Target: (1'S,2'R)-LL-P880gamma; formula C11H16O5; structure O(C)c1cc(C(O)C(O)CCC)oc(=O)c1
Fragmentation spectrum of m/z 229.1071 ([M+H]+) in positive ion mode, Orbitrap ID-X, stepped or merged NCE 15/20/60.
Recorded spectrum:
41.039 4 C3H5+
43.054 3 C3H7+
53.038 7 C4H5+
55.054 15 C4H7+
57.070 4 C4H9+
68.025 8 C4H4O+
69.033 29 C4H5O+
71.049 16 C4H7O+
79.018 3 C5H3O+
83.049 8 C5H7O+
85.065 4 C5H9O+
111.044 9 C6H7O2+
125.023 100 C6H5O3+
139.039 9 C7H7O3+
141.055 43 C7H9O3+
155.034 5 C7H7O4+
157.050 18 C7H9O4+
193.086 8 C11H13O3+
211.097 57 C11H15O4+
229.107 36 C11H17O5+
